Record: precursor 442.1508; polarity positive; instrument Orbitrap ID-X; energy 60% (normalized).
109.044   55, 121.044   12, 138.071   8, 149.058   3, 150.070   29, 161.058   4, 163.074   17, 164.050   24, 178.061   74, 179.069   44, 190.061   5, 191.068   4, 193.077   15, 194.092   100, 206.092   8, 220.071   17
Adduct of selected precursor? [M+H]+
Neutral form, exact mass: 441.1448
Molecular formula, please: C21H20FN5O5
Fragment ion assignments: 194.092 C9H12N3O2+; 179.069 C8H9N3O2+; 178.061 C8H8N3O2+; 150.070 C9H9FN+; 109.044 C7H6F+
What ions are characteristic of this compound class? 109.044 = fluorobenzyl
Identify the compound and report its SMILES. N1(CC(=O)Nc2nc3cc(OC)c(OC)cc3[nH]2)C(=O)NC(C)(c2ccc(F)cc2)C1=O
